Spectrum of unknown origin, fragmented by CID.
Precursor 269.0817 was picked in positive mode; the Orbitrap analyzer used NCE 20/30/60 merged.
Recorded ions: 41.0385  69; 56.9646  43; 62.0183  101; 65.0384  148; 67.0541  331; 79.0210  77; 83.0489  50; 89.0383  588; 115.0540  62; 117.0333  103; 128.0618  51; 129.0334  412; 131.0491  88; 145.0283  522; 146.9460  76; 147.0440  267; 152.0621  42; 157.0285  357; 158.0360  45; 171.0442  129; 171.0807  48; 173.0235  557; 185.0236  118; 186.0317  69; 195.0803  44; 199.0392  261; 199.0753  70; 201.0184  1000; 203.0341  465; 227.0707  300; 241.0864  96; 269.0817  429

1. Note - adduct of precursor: [M+H-H2O]+
2. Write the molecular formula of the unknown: C16H14O5
3. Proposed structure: CC1(C)OC1COc1c2occc2cc2ccc(=O)oc12
4. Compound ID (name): Heraclenin
